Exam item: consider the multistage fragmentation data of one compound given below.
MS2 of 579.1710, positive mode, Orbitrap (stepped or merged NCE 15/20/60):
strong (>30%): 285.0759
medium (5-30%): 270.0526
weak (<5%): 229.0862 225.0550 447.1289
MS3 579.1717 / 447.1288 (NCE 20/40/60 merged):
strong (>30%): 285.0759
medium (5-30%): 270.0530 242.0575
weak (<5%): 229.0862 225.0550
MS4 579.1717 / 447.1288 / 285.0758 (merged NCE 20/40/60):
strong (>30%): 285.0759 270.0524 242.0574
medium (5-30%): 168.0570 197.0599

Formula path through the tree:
C27H31O14+, minus C5H8O4 gives C22H23O10+, minus C6H10O5 gives C16H13O5+
- Adduct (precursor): [M+H]+
- Best-fit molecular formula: C27H30O14
- Chemical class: Phenylpropanoids and polyketides > Isoflavonoids
- SMILES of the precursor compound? COc1cc2c(=O)c(-c3ccc(O)cc3)coc2cc1OC1OC(COC2OCC(O)C(O)C2O)C(O)C(O)C1O
- Any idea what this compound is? 6''-O-xylosyl-glycitin
